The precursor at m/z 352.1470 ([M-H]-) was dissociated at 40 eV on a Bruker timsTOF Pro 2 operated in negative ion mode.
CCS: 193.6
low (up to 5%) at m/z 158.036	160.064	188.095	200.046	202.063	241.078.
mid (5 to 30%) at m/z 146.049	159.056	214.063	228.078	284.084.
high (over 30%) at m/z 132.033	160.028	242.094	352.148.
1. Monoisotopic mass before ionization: 353.1540
2. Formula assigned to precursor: C20H19FN3O2-
3. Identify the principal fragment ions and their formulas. 284.084 C15H11FN3O2-; 242.094 C13H12N3O2-; 228.078 C12H10N3O2-; 214.063 C11H8N3O2-; 200.046 C10H6N3O2-; 160.028 C8H4N2O2-; 158.036 C8H4N3O-; 132.033 C7H4N2O-
4. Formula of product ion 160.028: C8H4N2O2-
5. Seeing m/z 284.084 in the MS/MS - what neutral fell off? C5H8
6. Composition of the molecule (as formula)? C20H20FN3O2
7. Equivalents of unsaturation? 12
8. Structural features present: amide; benzene ring; imidazole; aryl fluoride
9. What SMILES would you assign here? c1cc(C(=O)N(Cc2cccc(F)c2)C2CCCC2)cc2[nH]c(=O)[nH]c12
